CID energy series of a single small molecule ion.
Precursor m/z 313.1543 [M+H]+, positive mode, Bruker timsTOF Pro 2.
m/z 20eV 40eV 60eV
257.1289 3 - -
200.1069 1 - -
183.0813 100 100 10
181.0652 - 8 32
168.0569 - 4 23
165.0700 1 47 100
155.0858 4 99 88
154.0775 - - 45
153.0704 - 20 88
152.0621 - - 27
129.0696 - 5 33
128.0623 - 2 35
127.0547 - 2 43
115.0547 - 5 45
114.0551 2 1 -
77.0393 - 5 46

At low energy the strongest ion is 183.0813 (C13H11O+), but at high energy 165.0700 (C13H9+) outgrows it.
Question: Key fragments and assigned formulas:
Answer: 183.0813 C13H11O+; 181.0652 C13H9O+; 168.0569 C12H8O+; 165.0700 C13H9+; 155.0858 C12H11+; 154.0775 C12H10+; 153.0704 C12H9+; 152.0621 C12H8+
Question: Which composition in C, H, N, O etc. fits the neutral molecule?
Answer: C18H20N2O3
Question: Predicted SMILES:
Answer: CCC(=O)NCC(=O)NCc1ccccc1Oc1ccccc1
